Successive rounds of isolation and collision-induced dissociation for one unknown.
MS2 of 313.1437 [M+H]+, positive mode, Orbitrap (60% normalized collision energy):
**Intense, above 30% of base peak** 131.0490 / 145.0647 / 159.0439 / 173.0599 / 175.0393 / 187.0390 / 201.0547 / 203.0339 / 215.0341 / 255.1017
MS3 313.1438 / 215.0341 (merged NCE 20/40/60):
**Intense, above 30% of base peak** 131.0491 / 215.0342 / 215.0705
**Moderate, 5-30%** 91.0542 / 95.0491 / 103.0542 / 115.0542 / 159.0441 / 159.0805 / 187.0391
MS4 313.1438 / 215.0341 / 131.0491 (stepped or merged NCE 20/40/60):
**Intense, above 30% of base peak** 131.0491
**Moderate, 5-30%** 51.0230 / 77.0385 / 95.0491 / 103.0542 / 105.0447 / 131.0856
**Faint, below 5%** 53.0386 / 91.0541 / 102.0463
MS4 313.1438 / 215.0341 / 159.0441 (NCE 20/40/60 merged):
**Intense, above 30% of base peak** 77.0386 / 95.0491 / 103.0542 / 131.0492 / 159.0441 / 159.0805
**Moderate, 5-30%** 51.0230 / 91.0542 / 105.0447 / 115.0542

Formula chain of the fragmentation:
C19H21O4+, minus C7H14 gives C12H7O4+, minus C2O2 gives C10H7O2+
1. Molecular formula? C19H20O4
2. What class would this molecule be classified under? Phenylpropanoids and polyketides > Coumarins and derivatives > Pyranocoumarins
3. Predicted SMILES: C=CC(C)(C)c1c2c(c(O)c3ccc(=O)oc13)C=CC(C)(C)O2
4. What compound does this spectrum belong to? nor-Dentatin
5. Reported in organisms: Clausena excavata, Citrus trifoliata and others
